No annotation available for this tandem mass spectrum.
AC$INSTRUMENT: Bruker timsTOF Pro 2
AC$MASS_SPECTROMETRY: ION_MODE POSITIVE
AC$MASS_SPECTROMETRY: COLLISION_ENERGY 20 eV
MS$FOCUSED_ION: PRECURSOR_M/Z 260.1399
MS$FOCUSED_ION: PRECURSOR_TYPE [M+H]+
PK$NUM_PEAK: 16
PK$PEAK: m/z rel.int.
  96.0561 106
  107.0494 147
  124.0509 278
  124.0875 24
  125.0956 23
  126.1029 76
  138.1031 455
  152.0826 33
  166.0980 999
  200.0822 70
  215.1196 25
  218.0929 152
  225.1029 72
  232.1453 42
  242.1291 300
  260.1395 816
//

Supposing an [M+H]+ ion, M works out to 260.1399 - 1.0073 = 259.1326 Da.
10 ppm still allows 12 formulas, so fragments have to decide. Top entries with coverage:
C14H17N3O2 +2.1 ppm, 97%
C11H18FN3O3 -2.3 ppm, 90%
C9H18ClN7 +5.4 ppm, 84%
C7H14FN9O +8.1 ppm, 97%
Parsimony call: C14H17N3O2 (+2.1 ppm, RDBE 8) beats C7H14FN9O, which covers the fragments equally but needs more heteroatom kinds.
Fragment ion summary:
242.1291 C14H16N3O+, loss of water (H2O)
218.0929 C11H12N3O2+, loss of propene (C3H6)
166.0980 C8H12N3O+, loss of C6H6O
138.1031 C7H12N3+, loss of C7H6O2
124.0509 C5H6N3O+, loss of C9H12O
107.0494 C7H7O+, loss of C7H11N3O
96.0561 C4H6N3+, loss of C10H12O2
Cleavage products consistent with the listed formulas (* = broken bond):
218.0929 *c1c[nH]nc1NC(=O)COc1ccccc1
166.0980 *CC(=O)Nc1n[nH]cc1C(C)C
124.0509 *CC(=O)Nc1n[nH]cc1*
107.0494 *COc1ccccc1
Note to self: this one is CC(C)c1c[nH]nc1NC(=O)COc1ccccc1, C14H17N3O2.
